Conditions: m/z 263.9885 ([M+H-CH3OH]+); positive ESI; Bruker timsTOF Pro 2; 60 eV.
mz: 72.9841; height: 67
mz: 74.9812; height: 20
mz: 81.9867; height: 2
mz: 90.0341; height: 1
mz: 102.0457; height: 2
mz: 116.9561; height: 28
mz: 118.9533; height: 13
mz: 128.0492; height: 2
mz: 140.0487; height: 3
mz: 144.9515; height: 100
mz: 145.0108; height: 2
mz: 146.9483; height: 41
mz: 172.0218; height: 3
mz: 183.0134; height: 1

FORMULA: C13H10ClNO3S
FRAGMENTS: 172.0218 C10H6NS+; 144.9515 C5H2ClOS+; 116.9561 C4H2ClS+
SMILES: c1ccc(C(=O)OC)cc1NC(=O)c1ccc(Cl)s1
